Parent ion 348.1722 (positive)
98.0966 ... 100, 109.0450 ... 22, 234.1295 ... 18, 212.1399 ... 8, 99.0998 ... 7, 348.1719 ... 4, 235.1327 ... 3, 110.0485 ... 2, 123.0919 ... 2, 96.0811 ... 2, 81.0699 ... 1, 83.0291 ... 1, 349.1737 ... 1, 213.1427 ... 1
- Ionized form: [M+H]+
- Neutral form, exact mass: 347.1645
- Formulas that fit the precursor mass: C11H22FN9OS (-0.8 ppm), C18H22FN3O3 (+1.2 ppm), C10H27ClFN7OS (-6.1 ppm); 50 CHNOPSFCl formulas within 10 ppm
- State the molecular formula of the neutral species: C18H22FN3O3
- Elemental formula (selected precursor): C18H23FN3O3+
- Substructures: amide, methoxy, benzene ring, aryl fluoride
- Identify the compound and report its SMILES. COCc1nc(C2CCCCCN2C(=O)Cc2ccccc2F)no1
- Instrument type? Bruker timsTOF Pro 2
- Collision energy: stepped 20/40/60 eV
- CCS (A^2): 177.3
